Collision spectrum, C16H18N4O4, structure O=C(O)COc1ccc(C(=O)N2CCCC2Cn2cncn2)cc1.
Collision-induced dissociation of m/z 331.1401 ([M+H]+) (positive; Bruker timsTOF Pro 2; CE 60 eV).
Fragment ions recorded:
Big peaks (over 30%): 121.0288. Mid-size peaks (5 to 30%): 92.0263 93.0340 175.0996 179.0346 203.0947. Small peaks (up to 5%): 77.0393 109.0285 147.1044 204.1018.
